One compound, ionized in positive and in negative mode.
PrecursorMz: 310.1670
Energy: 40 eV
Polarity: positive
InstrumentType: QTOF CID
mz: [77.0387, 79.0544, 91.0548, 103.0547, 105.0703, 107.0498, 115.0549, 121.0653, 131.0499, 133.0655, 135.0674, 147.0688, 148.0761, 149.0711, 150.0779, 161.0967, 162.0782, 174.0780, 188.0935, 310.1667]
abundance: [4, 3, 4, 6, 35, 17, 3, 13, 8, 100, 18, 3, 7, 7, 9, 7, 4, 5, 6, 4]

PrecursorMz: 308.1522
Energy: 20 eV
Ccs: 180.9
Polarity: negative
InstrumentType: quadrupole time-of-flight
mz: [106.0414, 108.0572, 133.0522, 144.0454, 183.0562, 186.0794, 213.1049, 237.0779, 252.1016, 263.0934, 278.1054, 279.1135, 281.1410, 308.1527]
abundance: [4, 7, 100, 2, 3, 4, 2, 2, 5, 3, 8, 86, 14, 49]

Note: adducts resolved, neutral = 309.1597 from 310.1670 as [M+H]+, 309.1595 from 308.1522 as [M-H]-.
FORMULA	C17H19N5O
FRAGMENTS	from the [M-H]- precursor, 281.1410 C16H17N4O-; 279.1135 C15H13N5O-; 278.1054 C15H12N5O-; 252.1016 C14H12N4O-; 133.0522 C6H5N4-
SMILES	CCOc1ccc(C2CC2Nc2ccc3nnc(C)n3n2)cc1
NAME	N-[(1R,2S)-2-(4-ethoxyphenyl)cyclopropyl]-3-methyl-[1,2,4]triazolo[4,3-b]pyridazin-6-amine
